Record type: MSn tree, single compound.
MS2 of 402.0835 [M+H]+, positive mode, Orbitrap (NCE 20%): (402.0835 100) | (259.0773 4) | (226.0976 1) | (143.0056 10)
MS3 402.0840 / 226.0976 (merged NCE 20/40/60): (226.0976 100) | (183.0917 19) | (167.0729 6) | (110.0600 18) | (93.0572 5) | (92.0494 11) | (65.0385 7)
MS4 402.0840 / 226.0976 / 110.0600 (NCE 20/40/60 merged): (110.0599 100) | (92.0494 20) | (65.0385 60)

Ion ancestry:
C20H18ClFN3OS+, minus C7H6ClFS gives C13H12N3O+
Predicted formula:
C20H17ClFN3OS
What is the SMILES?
Fc1cccc(Cl)c1CSc1nc(=O)n(Cc2ccccn2)c2c1CCC2
